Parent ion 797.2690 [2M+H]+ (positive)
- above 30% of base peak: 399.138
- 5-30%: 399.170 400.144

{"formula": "C21H22N2O4S", "precursor_ion": "C42H45N4O8S2+", "rdbe": "12", "instrument": "Bruker timsTOF Pro 2", "collision_energy": "20 eV", "ccs": "276.5"}
